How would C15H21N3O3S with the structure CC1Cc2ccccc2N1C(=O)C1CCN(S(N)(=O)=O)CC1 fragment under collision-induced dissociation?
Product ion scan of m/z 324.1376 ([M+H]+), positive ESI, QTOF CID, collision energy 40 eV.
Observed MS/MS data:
strong (>30%): 163.054 134.097 84.081 82.065
medium (5-30%): 146.097 132.081 112.076 109.007
CCS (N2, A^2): 173.6
